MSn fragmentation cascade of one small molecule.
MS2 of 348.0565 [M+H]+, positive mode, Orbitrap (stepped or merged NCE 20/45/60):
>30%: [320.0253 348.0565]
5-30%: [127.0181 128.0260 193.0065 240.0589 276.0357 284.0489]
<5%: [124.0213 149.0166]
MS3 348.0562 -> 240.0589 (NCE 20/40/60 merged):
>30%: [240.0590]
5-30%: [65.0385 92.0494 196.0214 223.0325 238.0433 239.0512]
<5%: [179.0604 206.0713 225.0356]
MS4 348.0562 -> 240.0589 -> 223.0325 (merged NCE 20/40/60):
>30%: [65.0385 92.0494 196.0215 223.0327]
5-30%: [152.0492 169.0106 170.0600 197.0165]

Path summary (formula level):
C16H15ClN3O2S+ -(C3H5ClO2)-> C13H10N3S+ -(H3N)-> C13H7N2S+
Q: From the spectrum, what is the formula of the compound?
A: C16H14ClN3O2S
Q: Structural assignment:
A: CCOC(=O)c1sc2ncnc(Nc3ccc(Cl)cc3)c2c1C
